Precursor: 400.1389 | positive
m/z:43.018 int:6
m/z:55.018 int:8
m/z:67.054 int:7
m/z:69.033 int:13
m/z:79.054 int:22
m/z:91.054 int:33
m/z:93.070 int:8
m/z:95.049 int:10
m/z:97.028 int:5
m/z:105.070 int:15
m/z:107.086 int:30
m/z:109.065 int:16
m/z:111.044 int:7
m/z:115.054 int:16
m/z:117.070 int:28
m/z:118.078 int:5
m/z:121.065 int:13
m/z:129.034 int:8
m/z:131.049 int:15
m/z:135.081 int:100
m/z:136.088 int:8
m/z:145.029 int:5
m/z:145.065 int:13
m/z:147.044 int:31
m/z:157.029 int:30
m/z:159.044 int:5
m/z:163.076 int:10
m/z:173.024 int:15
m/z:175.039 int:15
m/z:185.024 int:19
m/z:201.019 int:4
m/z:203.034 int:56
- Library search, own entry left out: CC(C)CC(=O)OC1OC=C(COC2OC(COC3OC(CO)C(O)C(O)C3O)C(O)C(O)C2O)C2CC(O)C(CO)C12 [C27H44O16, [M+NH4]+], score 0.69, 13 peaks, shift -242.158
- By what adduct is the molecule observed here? [M+NH4]+
- Suggest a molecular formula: C21H18O7
- Formula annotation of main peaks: 203.034 C11H7O4+, 135.081 C9H11O+, 91.054 C7H7+
- What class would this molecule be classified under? Phenylpropanoids and polyketides > Coumarins and derivatives > Furanocoumarins
- Annotation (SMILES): CC1=CC(CC2(C)OC2COc2c3occc3cc3ccc(=O)oc23)OC1=O
- Compound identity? 2',3'-Epoxyindicolactone
- Which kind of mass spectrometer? Orbitrap ID-X
- CE: NCE 60
